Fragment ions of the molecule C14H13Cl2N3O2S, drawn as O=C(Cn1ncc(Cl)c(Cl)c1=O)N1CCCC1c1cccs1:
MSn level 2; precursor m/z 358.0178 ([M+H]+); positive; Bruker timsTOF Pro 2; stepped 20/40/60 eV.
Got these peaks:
Dominant (> 30 %): m/z 137.0428 [C8H9S+], 176.9622 [C5H3Cl2N2O+], 204.9570 [C6H3Cl2N2O2+]
Intermediate (5–30 %): m/z 70.0665 [C4H8N+], 97.0113 [C5H5S+], 106.9455, 149.9513, 154.0693 [C8H12NS+]
Minor (≤ 5 %): m/z 94.9455, 103.0548, 122.9402, 135.0268 [C8H7S+], 358.0186 [C14H14Cl2N3O2S+]
Collision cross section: 172.7
